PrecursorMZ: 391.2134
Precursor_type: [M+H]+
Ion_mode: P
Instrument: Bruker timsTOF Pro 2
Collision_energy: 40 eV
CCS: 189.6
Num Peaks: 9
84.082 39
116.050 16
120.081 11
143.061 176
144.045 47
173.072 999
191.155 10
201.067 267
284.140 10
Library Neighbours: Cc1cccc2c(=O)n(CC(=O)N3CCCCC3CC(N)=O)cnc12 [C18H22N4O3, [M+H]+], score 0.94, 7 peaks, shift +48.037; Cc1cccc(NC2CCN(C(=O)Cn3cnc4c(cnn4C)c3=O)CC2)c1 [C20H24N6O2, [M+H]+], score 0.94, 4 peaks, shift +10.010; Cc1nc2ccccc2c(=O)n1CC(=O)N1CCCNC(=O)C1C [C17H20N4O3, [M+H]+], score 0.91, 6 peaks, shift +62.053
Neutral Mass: 390.2056
Candidate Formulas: C23H26N4O2 (+1.4 ppm), C10H31ClN10O2S (+5.3 ppm), C11H32FN8O2PS (-7.5 ppm), C19H22N10 (+8.3 ppm), C15H33F3N4S2 (-9.6 ppm); 76 CHNOPSFCl formulas within 10 ppm
Formula: C23H26N4O2
Fragments: 201.067 C11H9N2O2+, 173.072 C10H9N2O+, 144.045 C9H6NO+, 143.061 C9H7N2+, 84.082 C5H10N+
Rdbe: 13
Smiles: Cc1ccccc1NC1CCN(C(=O)Cn2cnc3c(C)cccc3c2=O)CC1
